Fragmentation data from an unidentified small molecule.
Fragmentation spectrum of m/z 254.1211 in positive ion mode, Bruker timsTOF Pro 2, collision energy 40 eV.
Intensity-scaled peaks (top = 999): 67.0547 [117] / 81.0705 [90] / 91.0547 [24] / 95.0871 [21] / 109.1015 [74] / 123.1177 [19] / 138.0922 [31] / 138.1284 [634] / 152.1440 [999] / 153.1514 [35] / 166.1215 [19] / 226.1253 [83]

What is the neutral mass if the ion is [M+H-NH3]+? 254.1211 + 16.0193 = 270.1404 Da.
Searched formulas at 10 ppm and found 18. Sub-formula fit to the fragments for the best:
C13H22N2O2S +0.6 ppm, 94%
C10H20F2N2O4 +4.7 ppm, 94%
C10H21ClF2N4 -7.1 ppm, 92%
Coverage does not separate C13H22N2O2S from C10H20F2N2O4; the formula is C13H22N2O2S (+0.6 ppm, RDBE 4).
So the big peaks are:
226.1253 C12H20NOS+, loss of carbon monoxide (CO)
152.1440 C10H18N+, loss of C3H2O2S
138.1284 C9H16N+, loss of C4H4O2S
81.0705 C6H9+, loss of C7H11NO2S
67.0547 C5H7+, loss of C8H13NO2S
Fragment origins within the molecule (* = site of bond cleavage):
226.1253 *CSCC(=O)N1CCC2CCCCC2C1
138.1284 *N1CCC2CCCCC2C1
81.0705 *C1CCCCC1*
Best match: NC(=O)CSCC(=O)N1CCC2CCCCC2C1 [C13H22N2O2S]
